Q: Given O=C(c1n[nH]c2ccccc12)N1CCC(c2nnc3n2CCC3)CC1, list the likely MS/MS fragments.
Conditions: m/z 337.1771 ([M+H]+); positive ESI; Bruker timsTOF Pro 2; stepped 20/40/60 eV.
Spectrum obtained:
MZ, abundance
90.0343, 8
110.0719, 8
117.0452, 6
145.0402, 49
176.1187, 8
191.1295, 4
193.1455, 100
337.1779, 89
CCS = 180.3
